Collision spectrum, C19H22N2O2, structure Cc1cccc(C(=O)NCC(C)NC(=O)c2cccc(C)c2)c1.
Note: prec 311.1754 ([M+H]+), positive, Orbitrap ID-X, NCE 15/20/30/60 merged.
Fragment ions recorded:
strong (>30%): 119.049 [C8H7O+] 175.123 [C11H15N2+] 176.107 [C11H14NO+] 311.175 [C19H23N2O2+]
medium (5-30%): 58.065 [C3H8N+] 91.054 [C7H7+] 109.065 119.060 293.165 [C19H21N2O+]
weak (<5%): 118.065 [C8H8N+]
